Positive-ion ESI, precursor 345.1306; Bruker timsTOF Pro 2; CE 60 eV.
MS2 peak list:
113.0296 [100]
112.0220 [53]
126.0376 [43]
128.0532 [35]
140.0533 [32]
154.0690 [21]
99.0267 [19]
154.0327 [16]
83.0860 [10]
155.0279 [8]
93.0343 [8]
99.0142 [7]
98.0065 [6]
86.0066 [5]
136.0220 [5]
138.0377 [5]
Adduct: [M+H]+
Neutral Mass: 344.1228
Fragments: 140.0533 C7H10NS+; 128.0532 C6H10NS+; 126.0376 C6H8NS+; 113.0296 C5H7NS+; 112.0220 C5H6NS+
Formula: C15H24N2O3S2
Smiles: c1(C(=O)N2CCS(=O)(=O)CC2C(C)(C)C)scnc1C(C)C
